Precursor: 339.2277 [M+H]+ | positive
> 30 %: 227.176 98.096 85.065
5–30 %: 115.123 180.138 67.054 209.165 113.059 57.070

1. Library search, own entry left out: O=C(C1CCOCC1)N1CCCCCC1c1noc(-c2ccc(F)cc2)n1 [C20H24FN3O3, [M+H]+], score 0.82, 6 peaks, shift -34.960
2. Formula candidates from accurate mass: C18H30N2O4 (-0.4 ppm), C12H31N6O3P (+2.7 ppm), C19H31FN2S (+3.6 ppm); 11 CHNOPSFCl formulas within 5 ppm
3. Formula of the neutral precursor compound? C18H30N2O4
4. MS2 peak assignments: 227.176 C12H23N2O2+; 180.138 C11H18NO+; 115.123 C6H15N2+; 98.096 C6H12N+; 85.065 C5H9O+
5. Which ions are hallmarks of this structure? 57.070 = butyl cation
6. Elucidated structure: CC1(CNC(=O)C2CCCOC2)CCN(C(=O)C2CCCOC2)C1
7. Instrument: Orbitrap ID-X
8. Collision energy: NCE 45%
